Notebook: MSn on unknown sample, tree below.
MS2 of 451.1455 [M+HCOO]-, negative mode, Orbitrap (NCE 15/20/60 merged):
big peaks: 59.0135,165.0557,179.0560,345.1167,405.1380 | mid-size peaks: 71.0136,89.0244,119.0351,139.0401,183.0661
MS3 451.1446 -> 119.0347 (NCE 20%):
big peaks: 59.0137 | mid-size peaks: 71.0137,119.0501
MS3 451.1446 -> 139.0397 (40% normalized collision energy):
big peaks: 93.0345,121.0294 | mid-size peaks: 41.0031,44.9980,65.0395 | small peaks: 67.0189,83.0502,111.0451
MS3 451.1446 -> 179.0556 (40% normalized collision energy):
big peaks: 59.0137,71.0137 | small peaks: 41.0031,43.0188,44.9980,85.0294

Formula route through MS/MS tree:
C18H27O13- -(C14H20O9)-> C4H7O4-
C18H27O13- -(C11H20O10)-> C7H7O3-
C18H27O13- -(C12H16O7)-> C6H11O6-
{"formula": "C17H26O11", "class": "Lipids and lipid-like molecules > Prenol lipids > Terpene glycosides", "smiles": "CC(=O)OC1(C)CC(O)C2(O)C=COC(OC3OC(CO)C(O)C(O)C3O)C12", "name": "8-O-Acetylharpagide"}
